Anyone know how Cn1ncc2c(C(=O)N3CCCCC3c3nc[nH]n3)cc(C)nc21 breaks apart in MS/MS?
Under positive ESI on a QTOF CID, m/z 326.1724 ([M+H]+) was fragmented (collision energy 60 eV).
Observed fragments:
strong (>30%): 105.0455 119.0609 146.0719
medium (5-30%): 78.0348 92.0502 117.0461 118.0413 118.0539 120.0561 123.0670 133.0642 148.0874
CCS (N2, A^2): 180.2
